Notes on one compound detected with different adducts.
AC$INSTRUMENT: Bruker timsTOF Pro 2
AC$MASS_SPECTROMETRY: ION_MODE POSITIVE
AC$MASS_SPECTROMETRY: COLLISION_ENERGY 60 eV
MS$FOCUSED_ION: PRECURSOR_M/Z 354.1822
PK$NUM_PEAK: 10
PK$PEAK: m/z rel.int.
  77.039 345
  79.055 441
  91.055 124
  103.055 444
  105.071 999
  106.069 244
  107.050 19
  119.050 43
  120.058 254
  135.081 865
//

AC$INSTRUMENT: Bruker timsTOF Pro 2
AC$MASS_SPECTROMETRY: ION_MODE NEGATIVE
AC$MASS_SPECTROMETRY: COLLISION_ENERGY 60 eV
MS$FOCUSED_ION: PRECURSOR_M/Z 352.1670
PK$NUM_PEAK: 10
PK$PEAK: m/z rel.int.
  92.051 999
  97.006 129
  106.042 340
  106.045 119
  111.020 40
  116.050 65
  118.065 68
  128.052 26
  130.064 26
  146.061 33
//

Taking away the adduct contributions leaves 353.1749 from 354.1822 as [M+H]+; 353.1743 from 352.1670 as [M-H]-.
Question: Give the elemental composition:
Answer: C20H23N3O3
Question: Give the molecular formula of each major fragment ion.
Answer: from the [M-H]- precursor, 118.065 C8H8N-, 106.045 C7H6O-, 106.042 C5H4N3-, 97.006 C3HN2O2-, 92.051 C6H6N-
Question: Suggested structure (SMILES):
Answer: N1(c2ccccc2)CCC(NC(=O)NCCc2ccc(OC)cc2)C1=O
